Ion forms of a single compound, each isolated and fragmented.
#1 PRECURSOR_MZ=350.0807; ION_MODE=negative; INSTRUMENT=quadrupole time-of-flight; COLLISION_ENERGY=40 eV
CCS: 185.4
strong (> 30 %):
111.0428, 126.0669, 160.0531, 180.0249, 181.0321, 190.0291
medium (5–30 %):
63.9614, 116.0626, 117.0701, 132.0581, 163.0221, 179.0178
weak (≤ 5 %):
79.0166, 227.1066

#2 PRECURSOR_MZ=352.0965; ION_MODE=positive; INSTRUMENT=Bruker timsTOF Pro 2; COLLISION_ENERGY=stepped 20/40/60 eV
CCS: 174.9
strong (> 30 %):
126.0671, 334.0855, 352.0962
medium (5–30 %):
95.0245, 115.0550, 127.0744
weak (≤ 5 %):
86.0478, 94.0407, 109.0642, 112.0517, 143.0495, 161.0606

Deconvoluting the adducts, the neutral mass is 351.0880 from 350.0807 as [M-H]-, 351.0892 from 352.0965 as [M+H]+.
- What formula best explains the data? C15H17N3O5S
- Annotate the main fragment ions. from the [M+H]+ precursor, 334.0855 C15H16N3O4S+; 126.0671 C5H8N3O+; 115.0550 C9H7+; 112.0517 C4H6N3O+; 95.0245 C4H3N2O+
- Suggested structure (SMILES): COc1nn(C)cc1NS(=O)(=O)c1cc(C(=O)O)cc2c1CCC2
